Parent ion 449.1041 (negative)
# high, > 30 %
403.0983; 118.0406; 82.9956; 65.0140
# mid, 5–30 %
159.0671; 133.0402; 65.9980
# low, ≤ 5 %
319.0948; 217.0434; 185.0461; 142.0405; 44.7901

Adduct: [M+HCOO]-
Candidate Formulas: C21H22Cl2N2O2 (+0.2 ppm), C18H10F2N10 (+0.2 ppm), C20H16N6O2S (+0.9 ppm), C16H21FN2O7S (+1.4 ppm); 96 CHNOPSFCl formulas within 5 ppm
Formula: C20H16N6O2S
Smiles: Nc1c(C(=O)Nc2cccc(NC(=O)c3cccs3)c2)cnn1-c1ccccn1
Instrument: Orbitrap ID-X
Collision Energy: NCE 15/20/60 merged
